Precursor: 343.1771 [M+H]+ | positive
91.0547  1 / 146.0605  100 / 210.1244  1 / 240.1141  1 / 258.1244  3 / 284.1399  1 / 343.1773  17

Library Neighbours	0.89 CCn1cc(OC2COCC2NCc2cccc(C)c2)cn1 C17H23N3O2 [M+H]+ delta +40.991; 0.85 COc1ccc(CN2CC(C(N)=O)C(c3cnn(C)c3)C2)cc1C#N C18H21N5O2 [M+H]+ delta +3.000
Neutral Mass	342.1692
Formula	C18H22N4O3
Precursor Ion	C18H23N4O3+
Fragments	146.0605 C9H8NO+
Smiles	CCn1cc(OC2COCC2NCc2ccc(OC)c(C#N)c2)cn1
Instrument	Bruker timsTOF Pro 2
Collision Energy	20 eV
Ccs	182.6
